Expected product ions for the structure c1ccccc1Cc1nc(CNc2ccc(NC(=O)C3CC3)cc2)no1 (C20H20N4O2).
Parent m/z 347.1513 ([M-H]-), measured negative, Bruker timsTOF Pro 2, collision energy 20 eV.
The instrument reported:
intense: m/z 158.048 [C9H6N2O-], 187.088 [C11H11N2O-]
moderate: m/z 159.057 [C9H7N2O-], 175.088 [C10H11N2O-], 347.152 [C20H19N4O2-]
Collision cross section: 196.7
